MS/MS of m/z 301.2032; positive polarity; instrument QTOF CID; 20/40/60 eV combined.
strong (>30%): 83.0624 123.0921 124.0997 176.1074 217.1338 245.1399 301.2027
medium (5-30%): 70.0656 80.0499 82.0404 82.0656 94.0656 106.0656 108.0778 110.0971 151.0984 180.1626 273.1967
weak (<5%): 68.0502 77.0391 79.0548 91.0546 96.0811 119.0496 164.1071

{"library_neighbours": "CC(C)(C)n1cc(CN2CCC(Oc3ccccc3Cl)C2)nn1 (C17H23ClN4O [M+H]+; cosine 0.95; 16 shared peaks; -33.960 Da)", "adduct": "[M+H]+", "candidate_formulas": "C14H25FN4O2 (-0.8 ppm), C17H24N4O (+3.0 ppm), C16H29ClN2O (-3.1 ppm), C11H26F2N4O3 (-4.6 ppm), C14H28N4OS (-8.2 ppm); 11 CHNOPSFCl formulas within 10 ppm", "formula": "C17H24N4O", "neutral_losses": "C4H8 (butene) to 245.1399", "groups": "tertiary amine, benzene ring, pyrrolidine", "smiles": "CC(C)(C)n1cc(CN2CCC(Oc3ccccc3)C2)nn1"}
